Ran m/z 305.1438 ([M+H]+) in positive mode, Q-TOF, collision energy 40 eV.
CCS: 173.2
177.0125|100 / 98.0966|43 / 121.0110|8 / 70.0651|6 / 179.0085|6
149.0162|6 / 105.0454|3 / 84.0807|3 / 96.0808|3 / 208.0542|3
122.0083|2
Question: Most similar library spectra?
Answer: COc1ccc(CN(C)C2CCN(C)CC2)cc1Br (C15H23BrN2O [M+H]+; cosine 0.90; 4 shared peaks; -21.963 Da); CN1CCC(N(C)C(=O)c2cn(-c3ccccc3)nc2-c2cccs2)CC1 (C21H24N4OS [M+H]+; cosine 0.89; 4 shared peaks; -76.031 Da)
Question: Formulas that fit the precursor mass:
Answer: C11H23ClF2N2O3 (0.0 ppm), C16H26Cl2O (+1.5 ppm), C15H20N4OS (+2.4 ppm), C11H20N4O6 (-5.8 ppm); 32 CHNOPSFCl formulas within 10 ppm
Question: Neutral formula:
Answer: C15H20N4OS
Question: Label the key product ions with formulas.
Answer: 177.0125 C8H5N2OS+, 149.0162 C7H5N2S+, 98.0966 C6H12N+, 84.0807 C5H10N+, 70.0651 C4H8N+
Question: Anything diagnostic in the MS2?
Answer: 70.0651 = pyrrolinium (proline/pyrrolidine immonium)
Question: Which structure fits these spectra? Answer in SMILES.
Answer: s1c(C(=O)N(C)CC2CCCN2C)ccc1-c1cc[nH]n1
